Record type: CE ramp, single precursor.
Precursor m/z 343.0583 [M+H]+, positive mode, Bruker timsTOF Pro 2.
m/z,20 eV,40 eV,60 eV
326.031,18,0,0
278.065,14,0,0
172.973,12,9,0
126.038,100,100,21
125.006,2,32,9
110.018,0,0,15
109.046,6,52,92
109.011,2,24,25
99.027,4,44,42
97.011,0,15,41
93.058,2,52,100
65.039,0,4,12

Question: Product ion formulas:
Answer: 326.031 C14H13FNO3S2+; 110.018 C6H6S+; 109.046 C7H6F+
Question: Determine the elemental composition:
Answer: C14H15FN2O3S2
Question: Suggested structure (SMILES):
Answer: NS(=O)(=O)c1ccc(CCNC(=O)Cc2cccc(F)c2)s1
